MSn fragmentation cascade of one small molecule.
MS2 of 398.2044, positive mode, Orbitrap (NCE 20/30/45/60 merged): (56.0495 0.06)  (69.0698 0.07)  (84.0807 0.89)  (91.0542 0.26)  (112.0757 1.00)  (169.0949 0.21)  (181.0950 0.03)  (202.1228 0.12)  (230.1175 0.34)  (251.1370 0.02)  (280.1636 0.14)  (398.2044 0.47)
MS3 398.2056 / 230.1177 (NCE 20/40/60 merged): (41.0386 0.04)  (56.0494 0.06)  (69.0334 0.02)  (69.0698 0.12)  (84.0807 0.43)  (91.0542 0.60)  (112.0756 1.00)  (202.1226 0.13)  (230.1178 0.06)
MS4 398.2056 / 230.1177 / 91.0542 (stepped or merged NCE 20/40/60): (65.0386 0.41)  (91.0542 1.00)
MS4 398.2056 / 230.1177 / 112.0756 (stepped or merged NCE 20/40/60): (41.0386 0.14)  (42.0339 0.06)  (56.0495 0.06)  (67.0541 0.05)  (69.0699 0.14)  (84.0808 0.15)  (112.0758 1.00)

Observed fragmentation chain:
C20H27F3N3O2+, minus C6H11F3N2 gives C14H16NO2+, minus C7H9NO2 gives C7H7+
C20H27F3N3O2+, minus C6H11F3N2 gives C14H16NO2+, minus C8H6O gives C6H10NO+
Adduct: [M+H]+
Formula: C20H26F3N3O2
Smiles: O=C(Cc1ccccc1)N1CCCC(C(=O)N2CCN(CC(F)(F)F)CC2)C1
